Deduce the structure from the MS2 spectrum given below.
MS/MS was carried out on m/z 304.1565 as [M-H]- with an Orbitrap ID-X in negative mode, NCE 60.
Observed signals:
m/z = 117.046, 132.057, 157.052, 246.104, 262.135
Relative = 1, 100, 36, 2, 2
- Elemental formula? C18H19N5
- Proposed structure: c1(C2N=C(N)Nc3nc4ccccc4n32)ccc(C(C)C)cc1
- Name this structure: 4-[4-(propan-2-yl)phenyl]-4,10-dihydro[1,3,5]triazino[1,2-a]benzimidazol-2-amine
